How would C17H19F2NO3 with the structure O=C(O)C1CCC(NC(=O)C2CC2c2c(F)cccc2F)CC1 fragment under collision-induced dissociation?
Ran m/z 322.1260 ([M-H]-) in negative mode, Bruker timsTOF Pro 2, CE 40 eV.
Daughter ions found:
ProductMz, Relative
196.062, 129
177.041, 22
176.052, 999
175.045, 83
133.047, 139
